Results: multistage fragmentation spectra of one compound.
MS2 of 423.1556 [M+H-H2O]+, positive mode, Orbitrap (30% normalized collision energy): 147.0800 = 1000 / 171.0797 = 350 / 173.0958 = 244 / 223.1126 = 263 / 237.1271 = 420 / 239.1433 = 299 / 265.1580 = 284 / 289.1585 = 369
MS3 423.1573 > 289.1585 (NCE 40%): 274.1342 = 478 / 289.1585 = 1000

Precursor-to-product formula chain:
C21H28O7P+ -(H7O6P)-> C21H21O+
{"formula": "C21H29O8P", "smiles": "CC12C=CC(=O)C=C1CCC1C2C(O)CC2(C)C1CCC2(O)C(=O)COP(=O)(O)O", "name": "Prednisolone phosphate"}
